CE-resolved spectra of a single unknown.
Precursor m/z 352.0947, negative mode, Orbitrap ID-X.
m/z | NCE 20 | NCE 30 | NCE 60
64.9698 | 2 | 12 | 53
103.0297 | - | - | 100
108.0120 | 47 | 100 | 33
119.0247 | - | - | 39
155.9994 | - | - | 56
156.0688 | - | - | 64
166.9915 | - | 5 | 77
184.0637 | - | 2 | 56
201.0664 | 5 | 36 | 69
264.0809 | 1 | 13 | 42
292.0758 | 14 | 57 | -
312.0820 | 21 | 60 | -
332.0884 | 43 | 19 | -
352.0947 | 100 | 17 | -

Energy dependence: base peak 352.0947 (C13H17F3N3O3S-) at low CE -> 103.0297 (C6H3N2-) at high CE.
1. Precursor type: [M-H]-
2. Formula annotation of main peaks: 332.0884 C13H16F2N3O3S-, 312.0820 C13H15FN3O3S-, 292.0758 C13H14N3O3S-, 264.0809 C12H14N3O2S-, 166.9915 C6H3N2O2S-, 155.9994 C5H4N2O2S-, 119.0247 C6H3N2O-, 108.0120 C2H6NO2S-
3. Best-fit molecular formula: C13H18F3N3O3S
4. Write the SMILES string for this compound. CCC(CC(F)(F)F)C(=O)Nc1ccc(S(=O)(=O)N(C)C)cn1
